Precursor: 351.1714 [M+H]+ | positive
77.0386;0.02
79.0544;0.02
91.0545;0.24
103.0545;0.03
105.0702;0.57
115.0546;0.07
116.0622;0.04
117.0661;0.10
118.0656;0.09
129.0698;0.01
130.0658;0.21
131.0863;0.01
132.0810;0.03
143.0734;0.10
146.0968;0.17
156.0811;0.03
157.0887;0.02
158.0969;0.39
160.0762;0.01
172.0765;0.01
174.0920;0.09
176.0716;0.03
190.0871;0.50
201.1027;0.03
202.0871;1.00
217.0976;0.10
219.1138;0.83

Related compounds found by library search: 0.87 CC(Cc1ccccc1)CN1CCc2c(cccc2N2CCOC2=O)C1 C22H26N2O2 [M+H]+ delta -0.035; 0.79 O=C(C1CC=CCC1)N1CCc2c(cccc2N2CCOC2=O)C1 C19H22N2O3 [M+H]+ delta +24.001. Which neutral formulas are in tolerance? C16H25F3N2OS (+0.4 ppm), C19H27O4P (-1.6 ppm), C13H24ClFN6O2 (+2.3 ppm), C21H22N2O3 (+3.1 ppm); 55 CHNOPSFCl formulas within 10 ppm. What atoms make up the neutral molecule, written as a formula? C21H22N2O3. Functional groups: amide; carbamate; benzene ring. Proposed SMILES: O=C(CCc1ccccc1)N1CCc2c(cccc2N2CCOC2=O)C1. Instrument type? Bruker timsTOF Pro 2. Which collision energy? 40 eV. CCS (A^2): 182.2.
